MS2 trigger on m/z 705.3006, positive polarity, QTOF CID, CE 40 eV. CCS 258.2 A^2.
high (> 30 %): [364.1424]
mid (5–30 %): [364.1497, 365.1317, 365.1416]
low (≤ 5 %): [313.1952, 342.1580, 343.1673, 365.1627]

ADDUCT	[2M+Na]+
FORMULA	C19H20FN3O2
PRECURSOR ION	C38H40F2N6NaO4+
